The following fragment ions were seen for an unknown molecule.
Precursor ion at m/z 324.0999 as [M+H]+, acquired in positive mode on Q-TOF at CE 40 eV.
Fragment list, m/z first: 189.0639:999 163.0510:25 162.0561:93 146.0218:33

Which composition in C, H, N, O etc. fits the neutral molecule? C12H16F3N3O2S. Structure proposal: O=S1(=O)CCN(CCNc2ccc(C(F)(F)F)cn2)CC1.
